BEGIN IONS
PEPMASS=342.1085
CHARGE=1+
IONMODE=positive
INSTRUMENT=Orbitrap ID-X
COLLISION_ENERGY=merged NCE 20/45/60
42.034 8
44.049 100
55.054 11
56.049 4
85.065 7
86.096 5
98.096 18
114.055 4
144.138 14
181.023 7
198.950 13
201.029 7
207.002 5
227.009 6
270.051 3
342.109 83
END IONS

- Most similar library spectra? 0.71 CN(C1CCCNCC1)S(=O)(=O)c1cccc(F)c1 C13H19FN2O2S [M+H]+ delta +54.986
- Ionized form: [M+H]+
- Formula: C15H17F2N3O2S
- Which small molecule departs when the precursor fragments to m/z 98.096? C9H6F2N2O2S
- Connectivity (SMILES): CN(CC1(C)COC1)C(=O)Nc1cccc2nc(C(F)F)sc12
